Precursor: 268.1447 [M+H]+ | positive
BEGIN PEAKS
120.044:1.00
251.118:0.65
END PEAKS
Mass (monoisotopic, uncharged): 267.1372
What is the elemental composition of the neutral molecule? C16H17N3O
Predicted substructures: amide; primary amine; benzene ring; pyridine
Please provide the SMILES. Cc1cncc(C(=O)NC2Cc3ccccc3C2N)c1
Instrument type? Orbitrap ID-X
CE: NCE 20%
